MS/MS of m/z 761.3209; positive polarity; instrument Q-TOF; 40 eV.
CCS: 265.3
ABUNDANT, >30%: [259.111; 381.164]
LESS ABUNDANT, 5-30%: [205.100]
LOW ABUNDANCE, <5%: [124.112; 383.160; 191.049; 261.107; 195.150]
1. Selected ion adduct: [2M+H]+
2. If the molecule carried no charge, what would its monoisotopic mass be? 380.1570
3. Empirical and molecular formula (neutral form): C19H25FN2O3S
4. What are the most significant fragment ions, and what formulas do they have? 381.164 C19H26FN2O3S+, 259.111 C11H19N2O3S+, 205.100 C8H17N2O2S+
5. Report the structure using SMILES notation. O=C(C1CCC1c1ccc(F)cc1)N1CC(S(=O)(=O)NC2CCCC2)C1
